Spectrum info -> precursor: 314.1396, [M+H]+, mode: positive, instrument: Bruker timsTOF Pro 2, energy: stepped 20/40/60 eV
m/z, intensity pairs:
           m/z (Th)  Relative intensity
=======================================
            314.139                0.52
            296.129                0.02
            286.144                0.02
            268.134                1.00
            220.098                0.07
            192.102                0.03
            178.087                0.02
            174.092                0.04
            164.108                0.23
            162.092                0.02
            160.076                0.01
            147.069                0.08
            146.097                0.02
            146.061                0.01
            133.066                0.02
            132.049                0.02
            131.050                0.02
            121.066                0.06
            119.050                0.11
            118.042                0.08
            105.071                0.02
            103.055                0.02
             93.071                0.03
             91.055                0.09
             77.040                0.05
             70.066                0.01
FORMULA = C18H19NO4
FRAGMENTS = 268.134 C17H18NO2+; 164.108 C10H14NO+; 147.069 C9H9NO+; 119.050 C8H7O+; 91.055 C7H7+
NEUTRAL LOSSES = CH2O2 (formic acid (or H2O + CO)) to 268.134
GROUPS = carboxylic acid; tertiary amine; benzene ring
SMILES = O=C(O)C1c2ccccc2OCCN1CCOc1ccccc1
